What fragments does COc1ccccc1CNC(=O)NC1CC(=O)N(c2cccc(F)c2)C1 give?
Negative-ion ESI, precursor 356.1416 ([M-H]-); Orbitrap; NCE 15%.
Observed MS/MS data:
176.0509 100
179.0817 20 C9H11N2O2-
356.1409 18 C19H19FN3O3-
147.0553 7 C8H7N2O-
177.0469 3 C9H6FN2O-
